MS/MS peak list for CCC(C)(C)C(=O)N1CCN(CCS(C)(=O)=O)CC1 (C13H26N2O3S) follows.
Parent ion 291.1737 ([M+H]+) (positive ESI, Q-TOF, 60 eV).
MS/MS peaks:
s (over 30%): 70.065,71.086,85.076,99.092 | m (5 to 30%): 83.060,84.068,84.080,86.084,87.091,113.108 | w (up to 5%): 78.985,122.039
